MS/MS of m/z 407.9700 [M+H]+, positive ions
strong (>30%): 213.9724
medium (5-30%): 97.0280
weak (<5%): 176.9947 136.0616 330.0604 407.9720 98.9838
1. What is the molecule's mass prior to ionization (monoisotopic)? 406.9630
2. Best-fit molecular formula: C10H11BrN5O6P
3. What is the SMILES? Nc1ncnc2c1nc(Br)n2C1OC2COP(=O)(O)OC2C1O
4. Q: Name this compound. 8-Br-cAMP
5. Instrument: Orbitrap ID-X
6. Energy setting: NCE 30
